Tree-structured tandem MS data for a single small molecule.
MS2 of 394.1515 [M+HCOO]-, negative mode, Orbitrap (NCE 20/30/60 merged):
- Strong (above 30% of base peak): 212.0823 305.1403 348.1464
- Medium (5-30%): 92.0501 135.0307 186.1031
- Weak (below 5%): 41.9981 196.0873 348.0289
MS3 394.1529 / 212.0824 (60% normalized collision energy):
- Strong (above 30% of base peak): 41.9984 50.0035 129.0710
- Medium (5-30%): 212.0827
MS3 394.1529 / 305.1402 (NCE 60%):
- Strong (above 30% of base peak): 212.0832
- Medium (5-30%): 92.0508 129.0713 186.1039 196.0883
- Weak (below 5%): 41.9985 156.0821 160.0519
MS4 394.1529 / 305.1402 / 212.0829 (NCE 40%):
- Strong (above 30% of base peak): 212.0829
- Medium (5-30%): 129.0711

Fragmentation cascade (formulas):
C20H20N5O4-, minus C8H10N2O3 gives C12H10N3O-
C20H20N5O4-, minus C2H3NO3 gives C18H17N4O-, minus C6H7N gives C12H10N3O-
{"formula": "C19H19N5O2", "smiles": "c1cc(C(=O)Nc2cc(-c3cc(C)cc(C)c3)[nH]n2)ccc1NC(N)=O"}
